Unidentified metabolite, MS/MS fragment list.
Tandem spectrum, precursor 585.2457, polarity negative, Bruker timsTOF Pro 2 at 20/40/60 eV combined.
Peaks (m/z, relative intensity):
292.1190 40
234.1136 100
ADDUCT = [2M-H]-
FORMULA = C15H19NO5
SMILES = Cc1cc(C(=O)N2CCOCC2)cc(C)c1OCC(=O)O
